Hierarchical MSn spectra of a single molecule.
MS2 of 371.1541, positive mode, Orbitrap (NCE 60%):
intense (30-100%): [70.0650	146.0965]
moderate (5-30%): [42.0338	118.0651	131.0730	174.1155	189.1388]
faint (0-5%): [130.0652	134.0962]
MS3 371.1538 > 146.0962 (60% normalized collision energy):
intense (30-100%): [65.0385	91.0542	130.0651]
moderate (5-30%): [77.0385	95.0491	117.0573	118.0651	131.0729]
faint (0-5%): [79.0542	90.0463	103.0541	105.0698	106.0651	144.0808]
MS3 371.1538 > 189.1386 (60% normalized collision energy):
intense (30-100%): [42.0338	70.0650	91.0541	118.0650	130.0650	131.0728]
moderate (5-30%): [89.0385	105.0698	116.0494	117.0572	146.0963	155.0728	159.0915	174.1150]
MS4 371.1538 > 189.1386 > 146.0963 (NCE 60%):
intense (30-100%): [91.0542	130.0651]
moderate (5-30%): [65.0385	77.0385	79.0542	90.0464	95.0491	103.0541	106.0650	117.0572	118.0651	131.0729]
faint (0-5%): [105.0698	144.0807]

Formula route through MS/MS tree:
C19H23N4O2S+ -(C9H11N3O2S)-> C10H12N+
C19H23N4O2S+ -(C7H6N2O2S)-> C12H17N2+ -(C2H5N)-> C10H12N+
What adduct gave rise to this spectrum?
[M+H]+
Which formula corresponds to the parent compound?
C19H22N4O2S
2D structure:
Cc1ccccc1N1CCN(CC2=NS(=O)(=O)c3ccccc3N2)CC1
